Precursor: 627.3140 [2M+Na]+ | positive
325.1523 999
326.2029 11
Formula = C17H22N2O3
Fragments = 325.1523 C17H22N2NaO3+
Instrument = Bruker timsTOF Pro 2
Collision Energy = 60 eV
Ccs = 237.6
